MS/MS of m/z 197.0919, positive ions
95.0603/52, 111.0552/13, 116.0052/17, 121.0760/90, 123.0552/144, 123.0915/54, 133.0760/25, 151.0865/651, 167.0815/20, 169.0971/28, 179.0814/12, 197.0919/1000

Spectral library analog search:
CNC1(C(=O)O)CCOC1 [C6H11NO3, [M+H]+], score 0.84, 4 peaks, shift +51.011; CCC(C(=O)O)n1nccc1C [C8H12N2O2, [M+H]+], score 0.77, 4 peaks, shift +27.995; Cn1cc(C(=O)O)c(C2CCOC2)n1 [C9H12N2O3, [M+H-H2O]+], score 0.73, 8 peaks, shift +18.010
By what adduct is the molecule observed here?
[M+H]+
Anyone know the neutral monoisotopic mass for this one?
196.0848
Give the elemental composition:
C9H12N2O3
Identify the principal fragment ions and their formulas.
151.0865 C8H11N2O+, 123.0915 C7H11N2+, 123.0552 C6H7N2O+, 121.0760 C7H9N2+, 95.0603 C5H7N2+
Substructures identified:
carboxylic acid; pyrazole
Tentative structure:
Cn1cc(C2CCOC2C(=O)O)cn1
MS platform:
Orbitrap ID-X
Energy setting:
20% (normalized)
